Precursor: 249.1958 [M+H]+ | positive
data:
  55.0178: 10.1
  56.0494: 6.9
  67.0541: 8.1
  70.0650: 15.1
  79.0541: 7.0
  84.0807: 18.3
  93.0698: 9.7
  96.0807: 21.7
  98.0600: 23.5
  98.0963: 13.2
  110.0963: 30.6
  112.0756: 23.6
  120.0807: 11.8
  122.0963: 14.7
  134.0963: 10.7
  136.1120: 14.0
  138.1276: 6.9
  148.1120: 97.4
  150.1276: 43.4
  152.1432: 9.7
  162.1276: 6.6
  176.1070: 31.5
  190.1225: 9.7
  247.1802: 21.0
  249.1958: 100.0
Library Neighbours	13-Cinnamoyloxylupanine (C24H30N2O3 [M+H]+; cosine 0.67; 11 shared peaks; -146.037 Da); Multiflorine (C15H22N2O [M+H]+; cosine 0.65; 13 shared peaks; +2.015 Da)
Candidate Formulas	C15H24N2O (-1.4 ppm), C8H21FN8 (+4.8 ppm)
Formula	C15H24N2O
Precursor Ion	C15H25N2O+
Fragments	176.1070 C11H14NO+; 150.1276 C10H16N+; 148.1120 C10H14N+
Diagnostic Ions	84.0807 = tetrahydropyridinium (piperidine type)
Class	Lupin alkaloids / Matrine alkaloids
Smiles	O=C1CCCC2C3CCCN4CCCC(CN12)C34
Main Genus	Sophora
Instrument	Orbitrap ID-X
Collision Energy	60% (normalized)
